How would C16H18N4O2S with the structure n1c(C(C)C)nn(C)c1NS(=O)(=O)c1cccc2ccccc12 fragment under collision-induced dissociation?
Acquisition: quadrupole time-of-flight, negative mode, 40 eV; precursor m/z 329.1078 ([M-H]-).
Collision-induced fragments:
strong (>30%): 138.0915 139.0989 [C6H11N4-] 143.0504 167.0616 249.1145 265.1462 313.0756 [C15H13N4O2S-] 329.1073 [C16H17N4O2S-]
